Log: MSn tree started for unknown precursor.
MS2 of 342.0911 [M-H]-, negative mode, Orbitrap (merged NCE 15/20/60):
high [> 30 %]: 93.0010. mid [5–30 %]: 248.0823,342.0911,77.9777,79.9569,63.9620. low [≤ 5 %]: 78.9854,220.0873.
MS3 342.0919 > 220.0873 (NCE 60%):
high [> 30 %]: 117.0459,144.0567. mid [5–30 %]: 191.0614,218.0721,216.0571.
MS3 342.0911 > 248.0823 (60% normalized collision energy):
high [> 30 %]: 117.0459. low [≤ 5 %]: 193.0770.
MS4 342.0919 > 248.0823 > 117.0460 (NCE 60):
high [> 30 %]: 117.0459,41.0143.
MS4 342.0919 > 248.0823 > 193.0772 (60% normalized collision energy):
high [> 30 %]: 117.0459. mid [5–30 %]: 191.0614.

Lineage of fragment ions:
C17H16N3O3S- -(C3H6O3S)-> C14H10N3-
C17H16N3O3S- -(C2H6O2S)-> C15H10N3O- -(C8H5NO)-> C7H5N2-
C17H16N3O3S- -(C2H6O2S)-> C15H10N3O- -(C2HNO)-> C13H9N2-
formula	C17H17N3O3S
smiles	CS(=O)(=O)CC(=O)NCc1ccc(-n2cnc3ccccc32)cc1
